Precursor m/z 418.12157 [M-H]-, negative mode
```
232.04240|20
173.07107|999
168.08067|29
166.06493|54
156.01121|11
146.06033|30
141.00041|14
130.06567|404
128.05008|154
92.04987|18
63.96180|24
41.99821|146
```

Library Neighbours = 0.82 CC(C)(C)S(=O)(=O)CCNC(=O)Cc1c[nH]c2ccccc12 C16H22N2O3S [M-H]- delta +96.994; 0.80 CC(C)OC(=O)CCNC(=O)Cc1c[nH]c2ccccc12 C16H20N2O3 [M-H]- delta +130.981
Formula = C23H21N3O3S
Smiles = O=C(Cc1c[nH]c2ccccc12)NCC(c1cccnc1)S(=O)(=O)c1ccccc1
Instrument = Orbitrap ID-X, MSn scans merged into one pseudo-MS2
Collision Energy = stepped or merged NCE 15/20/40/60
